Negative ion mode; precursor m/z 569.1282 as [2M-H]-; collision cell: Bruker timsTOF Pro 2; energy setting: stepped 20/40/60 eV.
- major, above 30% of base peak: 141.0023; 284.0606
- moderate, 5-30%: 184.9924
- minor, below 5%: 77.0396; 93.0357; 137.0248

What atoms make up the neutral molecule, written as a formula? C12H15NO5S
Assign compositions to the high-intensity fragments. 284.0606 C12H14NO5S-; 184.9924 C7H5O4S-; 141.0023 C6H5O2S-
Please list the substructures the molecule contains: carboxylic acid; alcohol; sulfonamide; benzene ring
State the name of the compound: 4-[(3-ethyl-3-hydroxyazetidin-1-yl)sulfonyl]benzoic acid
Structure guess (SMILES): CCC1(O)CN(S(=O)(=O)c2ccc(C(=O)O)cc2)C1
